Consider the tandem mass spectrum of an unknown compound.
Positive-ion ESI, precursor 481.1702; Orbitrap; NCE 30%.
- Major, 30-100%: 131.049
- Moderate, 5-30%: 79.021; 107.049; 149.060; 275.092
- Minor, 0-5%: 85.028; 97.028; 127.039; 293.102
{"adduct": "[M+H]+", "fragments": "275.092 C15H15O5+, 149.060 C9H9O2+, 131.049 C9H7O+", "formula": "C23H28O11", "rdbe": "10", "class": "Lipids and lipid-like molecules > Fatty Acyls > Fatty acyl glycosides", "smiles": "COC(=O)C1=CC(O)C(O)C(OC2OC(COC(=O)C=Cc3ccccc3)C(O)C(O)C2O)C1"}
